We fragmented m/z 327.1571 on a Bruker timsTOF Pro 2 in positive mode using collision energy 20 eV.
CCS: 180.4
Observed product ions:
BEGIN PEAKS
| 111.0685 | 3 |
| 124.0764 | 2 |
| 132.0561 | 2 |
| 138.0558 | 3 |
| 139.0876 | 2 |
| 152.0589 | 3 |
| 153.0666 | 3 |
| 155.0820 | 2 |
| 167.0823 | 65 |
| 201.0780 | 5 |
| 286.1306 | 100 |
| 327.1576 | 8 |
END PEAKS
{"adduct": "[M+H]+", "neutral_mass": "326.1491", "precursor_ion": "C16H19N6O2+", "neutral_losses": "C2H3N (acetonitrile) to 286.1306", "formula": "C16H18N6O2", "rdbe": "11", "groups": "tertiary amine; aniline nitrogen; nitrile; pyridine; morpholine", "smiles": "Cc1noc(C2COCCN2C2CN(c3ccncc3C#N)C2)n1"}
